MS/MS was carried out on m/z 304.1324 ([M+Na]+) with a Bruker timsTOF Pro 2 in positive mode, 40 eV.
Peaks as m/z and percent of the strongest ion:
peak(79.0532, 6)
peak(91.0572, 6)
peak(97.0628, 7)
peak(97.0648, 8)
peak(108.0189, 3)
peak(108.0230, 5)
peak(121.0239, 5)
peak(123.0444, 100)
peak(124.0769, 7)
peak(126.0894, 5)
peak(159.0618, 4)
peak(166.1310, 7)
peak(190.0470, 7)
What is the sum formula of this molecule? C15H20FNO3. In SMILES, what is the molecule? CCCOC1CCCN(C(=O)c2cc(F)ccc2O)C1. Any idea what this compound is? 4-fluoro-2-(3-propoxypiperidine-1-carbonyl)phenol.
